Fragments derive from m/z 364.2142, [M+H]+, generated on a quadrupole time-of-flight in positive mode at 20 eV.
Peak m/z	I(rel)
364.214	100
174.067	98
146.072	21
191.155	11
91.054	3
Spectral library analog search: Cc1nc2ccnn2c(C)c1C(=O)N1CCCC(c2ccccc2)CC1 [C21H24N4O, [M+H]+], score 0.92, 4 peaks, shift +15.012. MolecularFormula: C21H25N5O. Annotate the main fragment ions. 191.155 C12H19N2+; 174.067 C9H8N3O+; 146.072 C8H8N3+. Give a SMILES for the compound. CN(CC(=O)NC1CCN(Cc2ccccc2)CC1)c1ccc(C#N)cn1.
